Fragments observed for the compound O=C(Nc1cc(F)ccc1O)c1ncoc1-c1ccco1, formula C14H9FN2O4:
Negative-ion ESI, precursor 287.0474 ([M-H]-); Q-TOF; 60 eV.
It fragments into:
INTENSE: 152.0152. MODERATE: 76.0194, 88.0194, 89.0029, 104.0135, 105.0220, 109.0096, 136.0204.
CCS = 161.0
